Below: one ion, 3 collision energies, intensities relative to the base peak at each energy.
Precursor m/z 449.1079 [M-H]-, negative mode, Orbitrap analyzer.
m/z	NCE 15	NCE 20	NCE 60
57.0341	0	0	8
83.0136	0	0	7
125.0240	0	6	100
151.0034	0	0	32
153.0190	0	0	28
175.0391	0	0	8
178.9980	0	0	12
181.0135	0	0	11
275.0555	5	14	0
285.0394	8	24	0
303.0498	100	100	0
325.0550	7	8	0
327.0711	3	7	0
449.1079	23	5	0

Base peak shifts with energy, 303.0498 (C15H11O7-) first, then 125.0240 (C6H5O3-) at the top of the ramp.
Q: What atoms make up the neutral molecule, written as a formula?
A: C21H22O11
Q: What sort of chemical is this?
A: Flavonoid glycosides
Q: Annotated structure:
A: C1(O)C(Oc2cc(O)c3c(c2)OC(c2ccc(O)c(O)c2)C(O)C3=O)OC(C)C(O)C1O
Q: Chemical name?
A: Taxifolin 7-O-rhamnoside
